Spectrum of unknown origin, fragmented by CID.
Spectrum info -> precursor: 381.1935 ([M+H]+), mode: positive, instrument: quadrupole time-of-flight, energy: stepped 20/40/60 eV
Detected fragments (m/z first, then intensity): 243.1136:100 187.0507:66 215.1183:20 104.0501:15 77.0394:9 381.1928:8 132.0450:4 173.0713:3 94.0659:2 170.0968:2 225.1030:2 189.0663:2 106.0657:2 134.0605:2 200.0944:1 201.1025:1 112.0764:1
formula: C21H24N4O3
smiles: COc1ncccc1N(C)C(=O)c1nn(-c2ccccc2)cc1OCC(C)C
